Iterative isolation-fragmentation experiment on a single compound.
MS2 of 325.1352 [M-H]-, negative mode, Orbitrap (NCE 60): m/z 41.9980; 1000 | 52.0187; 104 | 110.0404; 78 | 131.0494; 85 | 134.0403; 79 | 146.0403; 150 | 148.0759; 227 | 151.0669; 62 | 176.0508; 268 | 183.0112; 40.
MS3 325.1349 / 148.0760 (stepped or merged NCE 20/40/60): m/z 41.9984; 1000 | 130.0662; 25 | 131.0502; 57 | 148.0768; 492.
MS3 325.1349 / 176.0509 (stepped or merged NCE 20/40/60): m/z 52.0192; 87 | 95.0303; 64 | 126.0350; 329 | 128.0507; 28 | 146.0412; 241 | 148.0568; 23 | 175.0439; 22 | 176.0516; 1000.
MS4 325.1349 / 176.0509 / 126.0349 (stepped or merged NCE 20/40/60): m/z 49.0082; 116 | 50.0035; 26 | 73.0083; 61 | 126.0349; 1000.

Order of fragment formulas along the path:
C19H18FN2O2-, minus C10H8FNO gives C9H10NO-
1. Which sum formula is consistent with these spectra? C19H19FN2O2
2. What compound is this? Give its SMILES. O=C(CCc1ccccc1)NC1CC(=O)N(c2ccc(F)cc2)C1
3. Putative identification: N-[1-(4-fluorophenyl)-5-oxopyrrolidin-3-yl]-3-phenylpropanamide
